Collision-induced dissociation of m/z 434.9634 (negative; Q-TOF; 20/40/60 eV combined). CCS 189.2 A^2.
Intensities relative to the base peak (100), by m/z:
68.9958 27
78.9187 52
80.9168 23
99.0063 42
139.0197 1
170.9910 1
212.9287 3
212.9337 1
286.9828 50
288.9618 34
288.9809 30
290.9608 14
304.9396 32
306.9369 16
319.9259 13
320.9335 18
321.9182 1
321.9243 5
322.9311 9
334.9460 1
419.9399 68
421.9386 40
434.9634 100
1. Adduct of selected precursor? [M-H]-
2. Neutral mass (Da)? 435.9704
3. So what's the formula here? C15H12BrF3N2O3S
4. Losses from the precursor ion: CH3 (a methyl radical) to 419.9399
5. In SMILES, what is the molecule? CS(=O)c1ccc(C(=O)Nc2cc(Br)cnc2OCC(F)(F)F)cc1
